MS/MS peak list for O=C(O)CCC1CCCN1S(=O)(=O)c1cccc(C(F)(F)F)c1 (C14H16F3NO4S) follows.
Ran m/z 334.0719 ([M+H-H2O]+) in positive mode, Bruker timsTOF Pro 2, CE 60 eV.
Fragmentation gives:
short (<5%): 96.0816, 80.0492. medium (5-30%): 125.0199, 95.0295. tall (>30%): 145.0266.
